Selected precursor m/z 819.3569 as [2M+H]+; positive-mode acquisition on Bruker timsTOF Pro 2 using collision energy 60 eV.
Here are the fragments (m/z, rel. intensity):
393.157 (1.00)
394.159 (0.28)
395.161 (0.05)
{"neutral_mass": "409.1750", "formula": "C21H23N5O4", "rdbe": "13"}
